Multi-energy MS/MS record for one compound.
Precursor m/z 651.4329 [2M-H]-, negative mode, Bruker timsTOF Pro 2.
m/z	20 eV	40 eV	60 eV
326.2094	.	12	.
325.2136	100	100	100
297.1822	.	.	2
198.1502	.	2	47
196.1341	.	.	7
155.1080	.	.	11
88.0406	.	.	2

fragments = 325.2136 C17H29N2O4-; 198.1502 C11H20NO2-; 155.1080 C9H15O2-
formula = C17H30N2O4
name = 2-[methyl({4-[1-(2-methylpropyl)cyclobutanecarbonyl]morpholin-2-yl}methyl)amino]acetic acid
smiles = CC(C)CC1(C(=O)N2CCOC(CN(C)CC(=O)O)C2)CCC1
